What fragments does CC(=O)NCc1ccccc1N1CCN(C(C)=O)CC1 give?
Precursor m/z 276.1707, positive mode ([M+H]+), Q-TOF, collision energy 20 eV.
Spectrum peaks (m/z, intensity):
162.092, 3 (C10H12NO+) | 163.123, 4 (C10H15N2+) | 174.116, 13 (C11H14N2+) | 175.123, 15 (C11H15N2+) | 205.134, 51 (C12H17N2O+) | 217.134, 100 (C13H17N2O+) | 276.172, 43 (C15H22N3O2+)
CCS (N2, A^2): 163.8
